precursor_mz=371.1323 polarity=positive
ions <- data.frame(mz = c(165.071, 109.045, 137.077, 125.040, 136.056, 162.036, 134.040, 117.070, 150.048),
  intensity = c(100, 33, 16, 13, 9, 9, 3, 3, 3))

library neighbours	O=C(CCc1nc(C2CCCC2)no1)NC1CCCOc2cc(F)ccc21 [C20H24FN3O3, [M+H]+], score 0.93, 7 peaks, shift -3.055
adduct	[M+H]+
formula	C19H16F2N4O2
fragments	165.071 C10H10FO+; 125.040 C7H6FO+; 109.045 C7H6F+
smiles	O=C(NC1CCCOc2cc(F)ccc21)c1cn(-c2ccc(F)cc2)nn1
instrument	Bruker timsTOF Pro 2
collision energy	40 eV
ccs	271.4
